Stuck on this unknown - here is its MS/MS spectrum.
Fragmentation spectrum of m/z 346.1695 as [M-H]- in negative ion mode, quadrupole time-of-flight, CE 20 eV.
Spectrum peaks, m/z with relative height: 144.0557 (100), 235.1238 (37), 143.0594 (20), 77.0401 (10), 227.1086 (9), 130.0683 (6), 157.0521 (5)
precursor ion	C20H20N5O-
formula	C20H21N5O
smiles	CC(c1cccnc1)N(C(=O)Cn1cc(-c2ccccc2)nn1)C1CC1
